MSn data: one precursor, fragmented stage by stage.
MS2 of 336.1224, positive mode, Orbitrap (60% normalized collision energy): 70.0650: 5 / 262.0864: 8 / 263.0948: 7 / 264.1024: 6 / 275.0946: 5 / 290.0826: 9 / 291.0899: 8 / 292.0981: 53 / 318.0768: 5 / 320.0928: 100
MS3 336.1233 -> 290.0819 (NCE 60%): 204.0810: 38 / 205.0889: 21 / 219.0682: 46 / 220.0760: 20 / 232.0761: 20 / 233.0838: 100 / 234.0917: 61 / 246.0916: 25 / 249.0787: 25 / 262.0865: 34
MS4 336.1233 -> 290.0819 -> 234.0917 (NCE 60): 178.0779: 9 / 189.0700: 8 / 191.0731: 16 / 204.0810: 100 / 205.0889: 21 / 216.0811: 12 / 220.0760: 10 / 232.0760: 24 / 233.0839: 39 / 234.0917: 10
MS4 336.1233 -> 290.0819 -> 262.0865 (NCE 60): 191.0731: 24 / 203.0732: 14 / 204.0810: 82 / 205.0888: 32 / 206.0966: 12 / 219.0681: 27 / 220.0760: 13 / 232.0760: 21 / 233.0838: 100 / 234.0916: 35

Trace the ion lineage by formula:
C20H18NO4+ -(C2H6O)-> C18H12NO3+ -(C2O2)-> C16H12NO+
C20H18NO4+ -(C2H6O)-> C18H12NO3+ -(CO)-> C17H12NO2+
Precursor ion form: [M]+
Anyone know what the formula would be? C20H18NO4+
Predicted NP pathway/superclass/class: Alkaloids; Tyrosine alkaloids
Record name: Epiberberine
Identify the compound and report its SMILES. COc1cc2c(cc1OC)-c1cc3ccc4c(c3c[n+]1CC2)OCO4
From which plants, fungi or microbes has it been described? Coptis chinensis, Corydalis yanhusuo, Coptis japonica, Corydalis turtschaninovii and 3 more
